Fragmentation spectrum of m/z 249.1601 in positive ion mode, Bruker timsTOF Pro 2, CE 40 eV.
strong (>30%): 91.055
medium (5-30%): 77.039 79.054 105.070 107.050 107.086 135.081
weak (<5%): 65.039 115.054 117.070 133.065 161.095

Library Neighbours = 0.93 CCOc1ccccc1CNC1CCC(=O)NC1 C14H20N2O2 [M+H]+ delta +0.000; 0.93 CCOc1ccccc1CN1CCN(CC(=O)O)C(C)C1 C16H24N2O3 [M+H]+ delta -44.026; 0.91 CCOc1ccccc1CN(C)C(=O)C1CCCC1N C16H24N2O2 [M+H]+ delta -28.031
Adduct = [M+H]+
Neutral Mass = 248.1525
Formula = C14H20N2O2
Fragments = 135.081 C9H11O+; 107.050 C7H7O+; 91.055 C7H7+
Smiles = C=C(C)CNC(=O)NCc1ccccc1OCC
